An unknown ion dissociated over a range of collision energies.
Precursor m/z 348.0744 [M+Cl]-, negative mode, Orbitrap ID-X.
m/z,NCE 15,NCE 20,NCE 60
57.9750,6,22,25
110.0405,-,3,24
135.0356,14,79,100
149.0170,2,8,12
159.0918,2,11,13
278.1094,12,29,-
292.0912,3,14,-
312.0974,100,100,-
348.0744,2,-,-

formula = C17H16FN3S
smiles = Fc1ccccc1NC(=S)NCCc1c[nH]c2ccccc12
